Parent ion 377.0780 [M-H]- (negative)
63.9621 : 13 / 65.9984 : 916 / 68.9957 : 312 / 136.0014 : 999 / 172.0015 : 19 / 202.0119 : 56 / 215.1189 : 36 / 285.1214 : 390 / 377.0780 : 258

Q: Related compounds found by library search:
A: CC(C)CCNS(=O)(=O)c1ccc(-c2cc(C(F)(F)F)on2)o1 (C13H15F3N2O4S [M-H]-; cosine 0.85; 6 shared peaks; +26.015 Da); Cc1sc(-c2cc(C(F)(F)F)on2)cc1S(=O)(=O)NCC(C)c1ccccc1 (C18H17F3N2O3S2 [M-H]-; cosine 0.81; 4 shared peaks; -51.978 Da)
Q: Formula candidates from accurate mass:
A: C12H24ClFN2O4S2 (+0.7 ppm), C15H17F3N2O4S (-2.2 ppm), C17H15FN2O7 (-2.8 ppm), C20H17ClF2O3 (+4.9 ppm); 84 CHNOPSFCl formulas within 5 ppm
Q: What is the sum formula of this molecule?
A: C15H17F3N2O4S
Q: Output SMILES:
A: O=S(=O)(NC1CCCCCC1)c1ccc(-c2cc(C(F)(F)F)on2)o1
Q: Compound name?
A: N-CYCLOHEPTYL-5-[5-(TRIFLUOROMETHYL)-1,2-OXAZOL-3-YL]FURAN-2-SULFONAMIDE
Q: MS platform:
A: Orbitrap ID-X, MSn scans merged into one pseudo-MS2
Q: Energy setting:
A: merged NCE 20/30/40/60
